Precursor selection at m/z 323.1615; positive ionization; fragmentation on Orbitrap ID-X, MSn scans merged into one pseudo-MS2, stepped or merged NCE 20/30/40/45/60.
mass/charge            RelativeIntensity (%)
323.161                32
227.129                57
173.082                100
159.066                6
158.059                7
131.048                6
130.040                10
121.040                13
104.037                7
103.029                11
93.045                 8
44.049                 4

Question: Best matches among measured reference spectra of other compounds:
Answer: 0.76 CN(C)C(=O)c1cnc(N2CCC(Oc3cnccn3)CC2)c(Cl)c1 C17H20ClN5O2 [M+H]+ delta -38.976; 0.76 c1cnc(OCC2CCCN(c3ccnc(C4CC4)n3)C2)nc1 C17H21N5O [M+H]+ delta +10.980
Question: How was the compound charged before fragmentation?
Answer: [M+H]+
Question: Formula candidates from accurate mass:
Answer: C17H18N6O (0.0 ppm), C14H27O6P (-0.9 ppm), C12H18F4N6 (+4.1 ppm); 20 CHNOPSFCl formulas within 5 ppm
Question: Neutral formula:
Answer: C17H18N6O
Question: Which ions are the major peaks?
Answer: 227.129 C13H15N4+, 173.082 C9H9N4+, 158.059 C8H6N4+, 130.040 C7H4N3+, 121.040 C6H5N2O+, 104.037 C6H4N2+, 103.029 C6H3N2+, 93.045 C5H5N2+
Question: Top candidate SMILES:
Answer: c1cnc(OCC2CCCN(c3ncnc4ncccc34)C2)nc1
